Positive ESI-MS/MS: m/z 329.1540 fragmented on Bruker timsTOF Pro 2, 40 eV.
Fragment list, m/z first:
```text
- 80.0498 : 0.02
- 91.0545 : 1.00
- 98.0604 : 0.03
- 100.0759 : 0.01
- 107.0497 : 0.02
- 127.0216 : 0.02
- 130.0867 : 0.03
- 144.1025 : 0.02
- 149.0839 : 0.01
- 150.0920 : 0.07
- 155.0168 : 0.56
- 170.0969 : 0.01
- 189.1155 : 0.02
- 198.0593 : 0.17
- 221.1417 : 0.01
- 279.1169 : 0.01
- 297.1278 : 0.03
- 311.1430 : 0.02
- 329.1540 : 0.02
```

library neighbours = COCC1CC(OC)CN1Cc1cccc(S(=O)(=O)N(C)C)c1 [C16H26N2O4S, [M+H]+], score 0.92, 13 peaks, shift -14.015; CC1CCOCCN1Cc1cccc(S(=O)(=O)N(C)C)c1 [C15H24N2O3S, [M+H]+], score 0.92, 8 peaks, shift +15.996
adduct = [M+H]+
candidate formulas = C18H23F3S (-1.6 ppm), C13H18F2N6O2 (+2.4 ppm), C15H24N2O4S (+3.2 ppm), C11H24N2O9 (-4.4 ppm), C14H27F2O2PS (+9.1 ppm); 52 CHNOPSFCl formulas within 10 ppm
formula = C15H24N2O4S
fragments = 198.0593 C9H12NO2S+, 155.0168 C7H7O2S+, 150.0920 C9H12NO+, 98.0604 C5H8NO+, 91.0545 C7H7+
rdbe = 5
smiles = COC1CC(CO)N(Cc2cccc(S(=O)(=O)N(C)C)c2)C1
